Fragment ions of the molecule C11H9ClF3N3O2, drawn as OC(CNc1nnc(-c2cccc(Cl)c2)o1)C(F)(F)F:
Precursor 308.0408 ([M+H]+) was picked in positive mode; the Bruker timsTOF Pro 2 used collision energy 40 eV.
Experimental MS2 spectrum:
74.0159	2
75.0236	5	C3H4FO+
111.0001	100
118.0533	8
126.0112	4
129.0107	2
138.0115	3
139.0032	9
151.0060	4	C7H4ClN2+
153.0219	54	C7H6ClN2+
179.0011	14	C8H4ClN2O+
183.0125	3
196.0279	7
CCS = 165.8
